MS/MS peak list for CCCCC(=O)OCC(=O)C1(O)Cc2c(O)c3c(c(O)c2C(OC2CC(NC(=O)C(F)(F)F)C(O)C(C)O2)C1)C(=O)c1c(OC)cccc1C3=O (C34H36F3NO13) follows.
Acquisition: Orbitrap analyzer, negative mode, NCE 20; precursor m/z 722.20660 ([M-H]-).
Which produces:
{479.13267=1.000,461.12256=0.035,395.07563=0.041,377.06502=0.348,349.07040=0.031,347.05466=0.030,336.06233=0.065,335.05465=0.047,309.07550=0.030,242.06374=0.407,112.00137=0.124 "C2HF3NO-"}
